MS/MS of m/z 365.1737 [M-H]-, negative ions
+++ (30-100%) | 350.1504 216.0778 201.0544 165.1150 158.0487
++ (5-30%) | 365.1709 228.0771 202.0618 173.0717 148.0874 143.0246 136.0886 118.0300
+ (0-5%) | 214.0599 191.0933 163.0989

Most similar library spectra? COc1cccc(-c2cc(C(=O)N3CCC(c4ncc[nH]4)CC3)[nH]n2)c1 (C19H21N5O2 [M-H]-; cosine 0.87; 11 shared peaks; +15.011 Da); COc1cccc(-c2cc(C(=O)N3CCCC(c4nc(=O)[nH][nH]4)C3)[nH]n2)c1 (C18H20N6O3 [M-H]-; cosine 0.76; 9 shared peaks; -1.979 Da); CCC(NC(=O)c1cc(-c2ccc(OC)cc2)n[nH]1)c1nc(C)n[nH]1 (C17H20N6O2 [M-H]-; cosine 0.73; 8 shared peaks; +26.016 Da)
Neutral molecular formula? C19H22N6O2
Main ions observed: 350.1504 C18H18N6O2-, 228.0771 C12H10N3O2-, 216.0778 C11H10N3O2-, 202.0618 C10H8N3O2-, 173.0717 C10H9N2O-, 165.1150 C8H13N4-, 148.0874 C8H10N3-, 136.0886 C7H10N3-
Precursor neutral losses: CH3 (a methyl radical) to 350.1504
Structure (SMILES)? C1(c2n[nH]c(C)n2)CCCN(C(=O)c2cc(-c3ccc(OC)cc3)n[nH]2)C1
Instrument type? Bruker timsTOF Pro 2
Which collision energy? 40 eV
Collision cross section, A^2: 197.2
